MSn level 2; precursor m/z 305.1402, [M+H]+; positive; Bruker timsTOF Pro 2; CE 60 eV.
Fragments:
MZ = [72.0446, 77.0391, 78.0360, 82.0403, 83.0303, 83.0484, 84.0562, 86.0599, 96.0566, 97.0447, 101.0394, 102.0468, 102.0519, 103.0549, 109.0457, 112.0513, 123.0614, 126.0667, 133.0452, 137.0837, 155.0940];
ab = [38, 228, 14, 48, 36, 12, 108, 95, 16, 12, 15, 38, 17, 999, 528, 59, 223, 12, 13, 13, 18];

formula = C15H17FN4O2
smiles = O=C(CCc1ccccc1F)N1CCOC(c2nc[nH]n2)C1
name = 3-(2-fluorophenyl)-1-[2-(1H-1,2,4-triazol-3-yl)morpholin-4-yl]propan-1-one
